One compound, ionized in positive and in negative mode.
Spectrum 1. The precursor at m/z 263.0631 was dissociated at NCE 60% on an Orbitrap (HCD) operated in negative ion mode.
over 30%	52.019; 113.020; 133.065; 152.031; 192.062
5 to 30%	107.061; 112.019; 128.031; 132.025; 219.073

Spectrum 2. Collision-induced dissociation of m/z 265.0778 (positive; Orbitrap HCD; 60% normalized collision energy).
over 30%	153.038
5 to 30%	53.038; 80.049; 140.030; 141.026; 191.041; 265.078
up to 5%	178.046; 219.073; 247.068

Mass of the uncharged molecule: 264.0704 from 263.0631 as [M-H]-, 264.0705 from 265.0778 as [M+H]+.
- Determine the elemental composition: C13H10F2N2O2
- Major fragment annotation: from the [M-H]- precursor, 219.073 C12H9F2N2-, 113.020 C6H3F2-, 107.061 C6H7N2-
- Assigned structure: O=C(O)c1nn(-c2ccc(F)c(F)c2)c2c1CCC2
